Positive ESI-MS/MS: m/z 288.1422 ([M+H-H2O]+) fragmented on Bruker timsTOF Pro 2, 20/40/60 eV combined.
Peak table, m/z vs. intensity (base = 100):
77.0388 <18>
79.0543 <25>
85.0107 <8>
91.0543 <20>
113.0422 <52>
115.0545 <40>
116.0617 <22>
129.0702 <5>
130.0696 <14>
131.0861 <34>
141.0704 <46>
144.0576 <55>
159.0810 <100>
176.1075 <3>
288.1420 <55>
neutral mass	305.1449
formula	C17H23NO2S
fragments	159.0810 C11H11O+; 144.0576 C10H8O+; 141.0704 C11H9+; 115.0545 C9H7+; 113.0422 C6H9S+
rdbe	7
groups	amide, alcohol, thioether, benzene ring
name	N-[(4-hydroxythian-4-yl)methyl]-2-(2-methylphenyl)cyclopropane-1-carboxamide
smiles	Cc1ccccc1C1CC1C(=O)NCC1(O)CCSCC1
